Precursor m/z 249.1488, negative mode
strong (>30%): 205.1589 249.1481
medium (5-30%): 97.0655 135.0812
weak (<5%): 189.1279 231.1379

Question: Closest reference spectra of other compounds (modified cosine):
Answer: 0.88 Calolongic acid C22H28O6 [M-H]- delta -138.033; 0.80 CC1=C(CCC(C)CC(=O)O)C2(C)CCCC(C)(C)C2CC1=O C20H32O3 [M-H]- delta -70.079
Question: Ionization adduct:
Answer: [M-H]-
Question: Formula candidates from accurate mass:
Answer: C10H23ClN4O (+0.1 ppm), C9H23N4O2P (+0.9 ppm), C8H19FN6O2 (+2.9 ppm), C15H22O3 (-3.3 ppm); 5 CHNOPSFCl formulas within 5 ppm
Question: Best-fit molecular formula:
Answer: C15H22O3
Question: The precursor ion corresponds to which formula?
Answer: C15H21O3-
Question: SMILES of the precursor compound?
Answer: C=C(C(=O)O)C1CCC2(C)CCCC(=C)C2C1O
Question: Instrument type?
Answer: Orbitrap ID-X
Question: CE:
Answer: NCE 20/45/60 merged
